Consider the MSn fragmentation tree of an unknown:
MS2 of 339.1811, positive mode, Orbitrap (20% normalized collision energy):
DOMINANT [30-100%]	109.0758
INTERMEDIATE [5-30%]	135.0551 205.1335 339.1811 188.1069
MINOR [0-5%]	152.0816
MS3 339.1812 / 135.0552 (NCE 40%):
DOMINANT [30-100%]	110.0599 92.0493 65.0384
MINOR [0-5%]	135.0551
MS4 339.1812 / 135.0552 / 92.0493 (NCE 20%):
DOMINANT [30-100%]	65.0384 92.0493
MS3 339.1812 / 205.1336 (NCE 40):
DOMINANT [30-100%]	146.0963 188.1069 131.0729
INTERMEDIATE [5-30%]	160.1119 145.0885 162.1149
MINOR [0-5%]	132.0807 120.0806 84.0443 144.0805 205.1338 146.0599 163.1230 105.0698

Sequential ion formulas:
C19H23N4O2+, minus C12H16N2O gives C7H7N2O+, minus CHNO gives C6H6N+
C19H23N4O2+, minus C7H6N2O gives C12H17N2O+
ADDUCT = [M+H]+
FORMULA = C19H22N4O2
SMILES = Cc1ccc(N2CC(NC(=O)NCc3ccccn3)CC2=O)cc1C
